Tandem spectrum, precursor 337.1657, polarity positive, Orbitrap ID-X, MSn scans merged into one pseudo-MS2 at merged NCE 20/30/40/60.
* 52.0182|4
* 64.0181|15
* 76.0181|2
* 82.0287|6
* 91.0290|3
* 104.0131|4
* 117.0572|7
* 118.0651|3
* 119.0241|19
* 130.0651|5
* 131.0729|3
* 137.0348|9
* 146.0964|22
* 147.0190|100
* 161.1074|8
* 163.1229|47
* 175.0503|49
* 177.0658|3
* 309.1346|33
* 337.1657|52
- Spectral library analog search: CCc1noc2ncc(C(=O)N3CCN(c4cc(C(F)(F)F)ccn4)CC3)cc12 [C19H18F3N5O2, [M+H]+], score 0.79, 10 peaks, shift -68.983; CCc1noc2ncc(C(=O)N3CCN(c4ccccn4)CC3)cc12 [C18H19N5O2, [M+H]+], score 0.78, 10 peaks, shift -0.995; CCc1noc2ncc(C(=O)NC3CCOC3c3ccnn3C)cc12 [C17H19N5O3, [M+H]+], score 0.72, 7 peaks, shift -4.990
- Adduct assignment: [M+H]+
- What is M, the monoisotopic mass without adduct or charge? 336.1586
- Composition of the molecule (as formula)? C19H20N4O2
- Enter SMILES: CCc1noc2ncc(C(=O)N3CCC(c4ccccn4)CC3)cc12
